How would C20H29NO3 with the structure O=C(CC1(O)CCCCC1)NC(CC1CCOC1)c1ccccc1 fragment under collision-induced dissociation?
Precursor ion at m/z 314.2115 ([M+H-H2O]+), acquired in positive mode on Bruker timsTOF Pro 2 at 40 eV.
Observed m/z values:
- dominant (over 30%): 129.0708 [C10H9+]
- intermediate (5 to 30%): 142.0782 [C11H10+], 128.0625 [C10H8+], 157.1024 [C12H13+], 115.0547 [C9H7+], 131.0867 [C10H11+], 91.0549 [C7H7+], 81.0700 [C6H9+], 95.0859 [C7H11+]
- minor (up to 5%): 116.0624 [C9H8+], 117.0697 [C9H9+], 140.1077 [C8H14NO+]
Collision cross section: 172.8
